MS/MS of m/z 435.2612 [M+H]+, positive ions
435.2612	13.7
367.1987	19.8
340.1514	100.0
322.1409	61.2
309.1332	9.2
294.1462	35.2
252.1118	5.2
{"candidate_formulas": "C23H30N8O (-0.8 ppm), C28H32F2N2 (+1.3 ppm), C21H40FN2O2PS (+1.6 ppm), C15H37ClF2N8S (+4.8 ppm); 38 CHNOPSFCl formulas within 5 ppm", "formula": "C23H30N8O", "class": "Diazinanes / Piperazines", "smiles": "CN(C)C(=O)c1cc2cnc(Nc3ccc(N4CCNCC4)cn3)nc2n1C1CCCC1", "name": "Ribociclib", "instrument": "Orbitrap ID-X", "collision_energy": "NCE 45"}
